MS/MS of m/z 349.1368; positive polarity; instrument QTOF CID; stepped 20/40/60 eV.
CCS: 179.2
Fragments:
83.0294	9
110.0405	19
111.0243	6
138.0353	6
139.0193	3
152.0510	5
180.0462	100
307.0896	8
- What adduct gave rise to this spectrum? [M+H]+
- Precursor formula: C18H19F2N2O3+
- Observed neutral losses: C3H6 (propene) to 307.0896
- Give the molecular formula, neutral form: C18H18F2N2O3
- How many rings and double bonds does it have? 10
- Putative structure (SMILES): CC(=O)Nc1ccc(F)c(C(=O)Nc2cc(F)ccc2OC(C)C)c1
